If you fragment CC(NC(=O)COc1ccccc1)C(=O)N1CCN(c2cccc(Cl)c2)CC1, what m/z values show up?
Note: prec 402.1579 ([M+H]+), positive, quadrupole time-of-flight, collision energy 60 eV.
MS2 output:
DOMINANT: 107.0495 [C7H7O+] 77.0387 [C6H5+] 154.0425 [C8H9ClN+] 79.0544 [C6H7+]
INTERMEDIATE: 119.0735 [C8H9N+] 197.0846 [C10H14ClN2+] 118.0655 [C8H8N+]
MINOR: 195.0697 [C10H12ClN2+] 140.0266 [C7H7ClN+] 166.0424 [C9H9ClN+] 121.0654
Ion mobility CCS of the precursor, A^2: 196.7
